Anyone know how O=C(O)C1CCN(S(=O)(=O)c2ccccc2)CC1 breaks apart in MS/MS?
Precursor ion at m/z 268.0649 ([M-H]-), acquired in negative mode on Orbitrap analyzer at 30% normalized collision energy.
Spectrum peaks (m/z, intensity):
# LOW ABUNDANCE, ≤ 5 %
63.962 [O2S-],64.970 [HO2S-]
# LESS ABUNDANT, 5–30 %
148.043 [C5H10NO2S-],268.064 [C12H14NO4S-]
# ABUNDANT, > 30 %
141.001 [C6H5O2S-],156.012 [C6H6NO2S-],224.075 [C11H14NO2S-]
